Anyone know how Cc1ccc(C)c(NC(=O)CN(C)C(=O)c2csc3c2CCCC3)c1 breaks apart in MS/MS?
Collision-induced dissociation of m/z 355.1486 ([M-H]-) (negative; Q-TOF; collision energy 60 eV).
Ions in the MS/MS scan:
-----
* 82.996|8 <C4H3S->
* 109.010|8 <C6H5S->
* 111.028|8 <C6H7S->
* 111.031|5
* 112.034|5 <C6H8S->
* 112.038|2
* 120.082|27 <C8H10N->
* 137.043|100 <C8H9S->
* 158.061|26 <C10H8NO->
* 159.069|9 <C10H9NO->
* 164.054|7 <C9H10NS->
* 172.076|5 <C11H10NO->
* 174.092|23 <C11H12NO->
* 180.086|12 <C10H14NS->
* 191.004|16 <C9H5NO2S->
* 191.041|3 <C10H9NOS->
* 219.036|42 <C11H9NO2S->
-----
